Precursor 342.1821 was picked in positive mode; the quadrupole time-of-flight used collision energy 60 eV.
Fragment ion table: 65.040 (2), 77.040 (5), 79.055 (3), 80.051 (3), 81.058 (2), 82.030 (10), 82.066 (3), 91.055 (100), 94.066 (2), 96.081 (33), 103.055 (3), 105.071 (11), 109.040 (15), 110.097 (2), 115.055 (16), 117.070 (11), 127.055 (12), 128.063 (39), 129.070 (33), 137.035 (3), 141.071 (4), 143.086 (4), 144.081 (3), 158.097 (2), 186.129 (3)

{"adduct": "[M+H]+", "neutral_mass": "341.1739", "precursor_ion": "C19H24N3O3+", "fragments": "129.070 C10H9+; 128.063 C10H8+; 91.055 C7H7+", "diagnostic_ions": "91.055 = benzyl/tropylium, 77.040 = phenyl", "formula": "C19H23N3O3", "rdbe": "10", "groups": "amide, alcohol, methoxy, benzene ring, piperidine, pyrimidine", "smiles": "COc1cc(C(=O)N2CCCC(CO)(Cc3ccccc3)C2)ncn1"}
